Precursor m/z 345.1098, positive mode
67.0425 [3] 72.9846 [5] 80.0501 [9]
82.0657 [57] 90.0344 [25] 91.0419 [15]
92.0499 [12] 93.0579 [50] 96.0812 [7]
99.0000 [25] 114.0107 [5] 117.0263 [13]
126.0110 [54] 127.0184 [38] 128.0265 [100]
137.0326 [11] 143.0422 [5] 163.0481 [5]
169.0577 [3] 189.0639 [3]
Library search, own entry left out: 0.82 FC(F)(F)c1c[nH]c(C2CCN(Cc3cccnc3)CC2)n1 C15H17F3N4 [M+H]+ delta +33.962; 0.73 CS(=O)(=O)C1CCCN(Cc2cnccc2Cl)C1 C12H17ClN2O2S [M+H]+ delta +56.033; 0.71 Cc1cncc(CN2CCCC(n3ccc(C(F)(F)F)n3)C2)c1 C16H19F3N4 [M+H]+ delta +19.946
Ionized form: [M+H]+
Assigned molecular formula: C15H16ClF3N4
Propose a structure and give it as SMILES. FC(F)(F)c1cnc(C2CCN(Cc3cncc(Cl)c3)CC2)[nH]1
MS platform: Bruker timsTOF Pro 2
Collision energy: 60 eV
Collision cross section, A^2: 173.8
